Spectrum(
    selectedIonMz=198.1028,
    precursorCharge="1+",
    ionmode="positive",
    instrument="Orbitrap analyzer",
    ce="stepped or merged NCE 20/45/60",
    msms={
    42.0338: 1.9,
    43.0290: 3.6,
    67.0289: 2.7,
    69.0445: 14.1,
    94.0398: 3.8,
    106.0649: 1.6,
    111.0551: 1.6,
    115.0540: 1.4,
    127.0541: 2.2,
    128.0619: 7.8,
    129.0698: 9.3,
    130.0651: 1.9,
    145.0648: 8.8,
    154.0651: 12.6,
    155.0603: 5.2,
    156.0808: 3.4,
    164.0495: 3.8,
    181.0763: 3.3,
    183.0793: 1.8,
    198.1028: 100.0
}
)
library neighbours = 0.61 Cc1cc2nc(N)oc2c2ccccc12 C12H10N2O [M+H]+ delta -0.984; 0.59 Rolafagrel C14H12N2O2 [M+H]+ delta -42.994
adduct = [M+H]+
neutral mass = 197.0953
candidate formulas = C12H11N3 (+1.1 ppm), C9H12FN3O (-4.7 ppm)
formula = C12H11N3
class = Benzenoids > Benzene and substituted derivatives > Styrenes
smiles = Nc1nccc(C=Cc2ccccc2)n1
